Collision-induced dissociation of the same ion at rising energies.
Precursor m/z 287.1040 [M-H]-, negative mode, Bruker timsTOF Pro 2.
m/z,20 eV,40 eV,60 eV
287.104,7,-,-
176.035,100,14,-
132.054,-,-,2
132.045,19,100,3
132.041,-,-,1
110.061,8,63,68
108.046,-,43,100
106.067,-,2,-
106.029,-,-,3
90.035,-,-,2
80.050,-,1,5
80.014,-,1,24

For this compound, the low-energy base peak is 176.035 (C9H6NO3-) and the high-energy base peak is 108.046 (C6H6NO-).
1. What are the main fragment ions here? 176.035 C9H6NO3-; 132.045 C8H6NO-; 110.061 C6H8NO-; 108.046 C6H6NO-; 80.014 C4H2NO-
2. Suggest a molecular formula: C15H16N2O4
3. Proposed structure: Cc1ccc(NC(=O)C2(C#N)CCOCC2)cc1C(=O)O
